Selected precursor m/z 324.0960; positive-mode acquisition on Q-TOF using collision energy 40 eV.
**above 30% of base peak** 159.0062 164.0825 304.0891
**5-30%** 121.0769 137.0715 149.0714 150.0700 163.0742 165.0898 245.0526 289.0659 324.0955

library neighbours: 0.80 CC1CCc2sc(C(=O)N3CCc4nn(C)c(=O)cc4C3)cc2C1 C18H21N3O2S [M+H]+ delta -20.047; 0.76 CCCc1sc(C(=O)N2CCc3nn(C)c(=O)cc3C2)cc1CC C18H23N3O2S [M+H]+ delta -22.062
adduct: [M+H]+
formula: C15H12F3N3O2
groups: amide; benzene ring; aryl fluoride
smiles: Cn1nc2c(cc1=O)CN(C(=O)c1c(F)ccc(F)c1F)CC2
